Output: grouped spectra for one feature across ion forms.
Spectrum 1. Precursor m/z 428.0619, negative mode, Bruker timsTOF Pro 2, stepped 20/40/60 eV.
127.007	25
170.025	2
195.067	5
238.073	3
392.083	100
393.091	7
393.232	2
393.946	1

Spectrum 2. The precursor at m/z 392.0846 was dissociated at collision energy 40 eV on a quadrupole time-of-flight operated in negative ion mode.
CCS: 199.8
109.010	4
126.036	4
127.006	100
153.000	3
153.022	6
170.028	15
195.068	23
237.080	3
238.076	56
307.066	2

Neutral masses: 393.0925 from 428.0619 as [M+Cl]-, 393.0919 from 392.0846 as [M-H]-.
{"formula": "C18H20ClN3O3S", "fragments": "from the [M-H]- precursor, 238.076 C11H13ClN3O-; 195.068 C10H12ClN2-; 170.028 C7H8NO2S-; 153.022 C7H6ClN2-; 127.006 C5H4ClN2-", "smiles": "O=C(O)CC(NC(=O)C1CCN(c2ccc(Cl)cn2)CC1)c1cccs1"}
